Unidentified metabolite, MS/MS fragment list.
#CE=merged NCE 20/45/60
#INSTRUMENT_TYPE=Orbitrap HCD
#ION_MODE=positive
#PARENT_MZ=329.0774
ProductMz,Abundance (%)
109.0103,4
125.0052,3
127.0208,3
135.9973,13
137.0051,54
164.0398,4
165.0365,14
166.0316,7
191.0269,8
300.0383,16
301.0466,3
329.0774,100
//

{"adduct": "[M+H]+", "formula": "C17H16N2OS2", "smiles": "c1cc2nc(C)sc2cc1NC(=O)c1cccc(SCC)c1"}
